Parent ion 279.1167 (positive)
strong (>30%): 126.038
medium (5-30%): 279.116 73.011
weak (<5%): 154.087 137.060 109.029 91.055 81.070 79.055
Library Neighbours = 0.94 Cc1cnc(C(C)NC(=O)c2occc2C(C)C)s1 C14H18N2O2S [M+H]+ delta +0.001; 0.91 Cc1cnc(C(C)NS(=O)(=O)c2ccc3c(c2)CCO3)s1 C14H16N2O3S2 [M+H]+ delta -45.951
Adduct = [M+H]+
Neutral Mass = 278.1089
Formula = C14H18N2O2S
Fragments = 154.087 C8H12NO2+; 137.060 C8H9O2+; 126.038 C6H8NS+
Groups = amide, furan, thiazole
Smiles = Cc1csc(C(C)NC(=O)c2occc2C(C)C)n1
Name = N-[1-(4-methyl-1,3-thiazol-2-yl)ethyl]-3-(propan-2-yl)furan-2-carboxamide
Instrument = Bruker timsTOF Pro 2
Collision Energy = 20/40/60 eV combined
